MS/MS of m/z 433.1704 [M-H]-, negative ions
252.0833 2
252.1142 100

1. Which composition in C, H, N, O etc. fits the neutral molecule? C24H26N4O2S
2. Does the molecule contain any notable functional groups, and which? amide; benzene ring; thiophene; pyrazole
3. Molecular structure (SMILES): CC(C)c1ccc(-c2cc3c(=O)n(CCC(=O)NCCc4cccs4)ccn3n2)cc1
4. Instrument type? Orbitrap ID-X
5. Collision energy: NCE 30%
